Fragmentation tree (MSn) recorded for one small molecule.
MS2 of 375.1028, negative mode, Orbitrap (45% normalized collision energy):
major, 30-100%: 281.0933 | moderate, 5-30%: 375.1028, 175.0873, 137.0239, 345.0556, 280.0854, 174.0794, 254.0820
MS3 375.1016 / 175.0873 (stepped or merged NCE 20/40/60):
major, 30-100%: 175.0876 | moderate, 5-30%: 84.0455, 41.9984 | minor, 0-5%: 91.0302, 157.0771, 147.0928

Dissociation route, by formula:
C18H19N2O5S-, minus C8H8O4S gives C10H11N2O-
adduct: [M-H]-
formula: C18H20N2O5S
smiles: COc1ccc(OC)c(S(=O)(=O)Nc2cccc(N3CCCC3=O)c2)c1
